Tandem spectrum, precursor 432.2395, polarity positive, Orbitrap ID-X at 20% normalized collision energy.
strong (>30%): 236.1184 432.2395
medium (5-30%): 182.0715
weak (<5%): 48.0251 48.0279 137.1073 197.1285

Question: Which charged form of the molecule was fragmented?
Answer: [M+H]+
Question: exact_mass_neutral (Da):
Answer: 431.2321
Question: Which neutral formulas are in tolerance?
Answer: C25H29N5O2 (+0.2 ppm), C23H34N3O3P (-3.6 ppm), C13H33N7O9 (-4.1 ppm); 45 CHNOPSFCl formulas within 5 ppm
Question: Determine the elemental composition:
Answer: C25H29N5O2
Question: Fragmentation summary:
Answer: 236.1184 C15H14N3+; 182.0715 C11H8N3+
Question: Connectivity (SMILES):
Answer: CC(=O)N1CCN(CC#CCOC2CCN(c3nc4ccccc4cc3C#N)CC2)CC1
